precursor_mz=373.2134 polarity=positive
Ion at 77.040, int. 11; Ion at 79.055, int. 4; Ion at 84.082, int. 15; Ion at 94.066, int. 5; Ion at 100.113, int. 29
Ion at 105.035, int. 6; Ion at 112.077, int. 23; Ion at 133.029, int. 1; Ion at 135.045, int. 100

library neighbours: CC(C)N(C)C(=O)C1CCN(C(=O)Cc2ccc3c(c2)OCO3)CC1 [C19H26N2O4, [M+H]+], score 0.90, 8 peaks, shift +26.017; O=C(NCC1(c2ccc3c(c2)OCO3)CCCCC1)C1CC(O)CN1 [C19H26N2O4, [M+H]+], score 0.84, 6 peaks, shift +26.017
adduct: [M+H]+
candidate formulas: C21H34ClFS (+2.0 ppm), C12H30FN6O4P (+3.0 ppm), C21H28N2O4 (+3.3 ppm), C17H34ClFO5 (-4.7 ppm), C16H29ClN6O2 (+5.6 ppm); 56 CHNOPSFCl formulas within 10 ppm
formula: C21H28N2O4
fragments: 135.045 C8H7O2+, 112.077 C6H10NO+, 100.113 C6H14N+
smiles: c1cc(CC(=O)N2CCC(C(=O)N3CCCC(C)C3)CC2)cc2c1OCO2
instrument: Bruker timsTOF Pro 2
collision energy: 60 eV
